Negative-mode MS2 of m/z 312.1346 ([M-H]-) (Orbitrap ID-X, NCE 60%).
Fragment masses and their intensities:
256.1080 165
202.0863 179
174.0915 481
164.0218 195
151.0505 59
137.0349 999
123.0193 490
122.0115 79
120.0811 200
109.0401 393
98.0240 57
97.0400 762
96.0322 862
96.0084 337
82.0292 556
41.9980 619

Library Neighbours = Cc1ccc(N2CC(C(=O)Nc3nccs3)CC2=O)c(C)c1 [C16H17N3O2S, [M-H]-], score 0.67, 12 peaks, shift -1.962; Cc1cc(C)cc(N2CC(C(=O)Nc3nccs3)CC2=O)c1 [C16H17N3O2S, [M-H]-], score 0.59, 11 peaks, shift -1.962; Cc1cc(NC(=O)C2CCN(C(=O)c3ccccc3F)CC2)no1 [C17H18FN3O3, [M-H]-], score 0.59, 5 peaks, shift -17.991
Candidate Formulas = C15H21F2N3S (-1.8 ppm), C17H19N3O3 (-2.4 ppm), C10H16FN9O2 (+2.5 ppm), C10H19N9OS (-4.6 ppm); 17 CHNOPSFCl formulas within 5 ppm
Formula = C17H19N3O3
Fragments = 137.0349 C6H5N2O2-, 97.0400 C4H5N2O-, 96.0322 C4H4N2O-, 82.0292 C4H4NO-, 41.9980 CNO-
Groups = amide; lactam; benzene ring
Smiles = CCc1ccc(N2CC(C(=O)Nc3cc(C)on3)CC2=O)cc1
